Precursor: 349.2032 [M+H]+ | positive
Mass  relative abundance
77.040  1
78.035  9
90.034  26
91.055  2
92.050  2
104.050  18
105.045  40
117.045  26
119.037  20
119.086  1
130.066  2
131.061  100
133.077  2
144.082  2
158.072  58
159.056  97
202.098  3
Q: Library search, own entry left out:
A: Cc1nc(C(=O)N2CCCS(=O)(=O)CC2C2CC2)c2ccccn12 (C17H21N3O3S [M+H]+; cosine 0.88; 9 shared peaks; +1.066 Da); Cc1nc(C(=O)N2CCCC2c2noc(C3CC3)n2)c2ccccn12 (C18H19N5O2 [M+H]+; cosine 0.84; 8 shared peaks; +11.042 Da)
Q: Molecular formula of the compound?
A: C21H24N4O
Q: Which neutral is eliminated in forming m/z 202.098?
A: C10H13N
Q: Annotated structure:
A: c1cccc2c(C(=O)N3CCNCC3c3ccc(CC)cc3)nc(C)n12
Q: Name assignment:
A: 2-(4-ethylphenyl)-1-{3-methylimidazo[1,5-a]pyridine-1-carbonyl}piperazine
Q: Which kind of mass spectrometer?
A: Bruker timsTOF Pro 2
Q: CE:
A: 60 eV
Q: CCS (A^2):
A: 182.6
